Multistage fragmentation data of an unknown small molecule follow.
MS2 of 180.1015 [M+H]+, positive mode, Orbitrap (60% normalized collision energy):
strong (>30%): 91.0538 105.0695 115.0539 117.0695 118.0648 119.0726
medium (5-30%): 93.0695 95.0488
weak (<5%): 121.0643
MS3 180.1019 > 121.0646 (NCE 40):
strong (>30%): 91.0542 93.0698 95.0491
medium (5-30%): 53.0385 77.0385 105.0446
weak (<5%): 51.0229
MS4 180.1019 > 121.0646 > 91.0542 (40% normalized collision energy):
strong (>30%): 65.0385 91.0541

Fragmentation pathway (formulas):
C10H14NO2+ -(C2H5NO)-> C8H9O+ -(CH2O)-> C7H7+
1. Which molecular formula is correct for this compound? C10H13NO2
2. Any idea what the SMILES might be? Cc1ccc(CC(N)C(=O)O)cc1
